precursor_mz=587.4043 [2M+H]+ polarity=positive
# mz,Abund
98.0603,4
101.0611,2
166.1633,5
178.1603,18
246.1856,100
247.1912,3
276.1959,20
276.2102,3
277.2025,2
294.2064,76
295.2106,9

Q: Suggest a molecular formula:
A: C17H27NO3
Q: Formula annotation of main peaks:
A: 294.2064 C17H28NO3+, 276.1959 C17H26NO2+, 246.1856 C16H24NO+
Q: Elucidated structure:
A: O=C(NCC1C2CC3CC(C2)CC1C3)C1(O)CCOCC1
Q: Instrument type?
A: Bruker timsTOF Pro 2
Q: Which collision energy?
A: 60 eV
Q: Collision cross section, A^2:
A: 250.4
